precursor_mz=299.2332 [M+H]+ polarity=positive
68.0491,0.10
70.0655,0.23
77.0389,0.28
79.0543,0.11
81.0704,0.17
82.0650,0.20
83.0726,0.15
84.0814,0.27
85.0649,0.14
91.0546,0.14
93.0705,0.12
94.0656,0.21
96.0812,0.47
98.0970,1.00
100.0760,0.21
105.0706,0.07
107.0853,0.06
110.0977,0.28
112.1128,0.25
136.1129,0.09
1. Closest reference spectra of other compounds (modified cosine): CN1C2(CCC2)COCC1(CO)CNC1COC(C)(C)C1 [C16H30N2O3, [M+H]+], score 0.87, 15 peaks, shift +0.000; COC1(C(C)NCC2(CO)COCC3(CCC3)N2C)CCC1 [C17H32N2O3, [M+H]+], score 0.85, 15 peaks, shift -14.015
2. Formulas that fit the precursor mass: C16H30N2O3 (+0.9 ppm), C9H27FN8O2 (+6.1 ppm), C14H27FN6 (-7.4 ppm), C16H30F4 (-8.2 ppm), C12H26N8O (+9.9 ppm); 6 CHNOPSFCl formulas within 10 ppm
3. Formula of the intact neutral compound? C16H30N2O3
4. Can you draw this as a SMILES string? CCOC1CC(NCC2(CO)COCC3(CCC3)N2C)C1
5. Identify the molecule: (6-{[(3-ethoxycyclobutyl)amino]methyl}-5-methyl-8-oxa-5-azaspiro[3.5]nonan-6-yl)methanol
6. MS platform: Bruker timsTOF Pro 2
7. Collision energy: 60 eV
8. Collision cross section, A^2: 170.1
